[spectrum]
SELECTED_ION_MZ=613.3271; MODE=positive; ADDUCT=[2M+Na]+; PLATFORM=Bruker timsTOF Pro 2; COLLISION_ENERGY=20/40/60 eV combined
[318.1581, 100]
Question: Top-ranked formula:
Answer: C18H21N3O
Question: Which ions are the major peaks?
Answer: 318.1581 C18H21N3NaO+
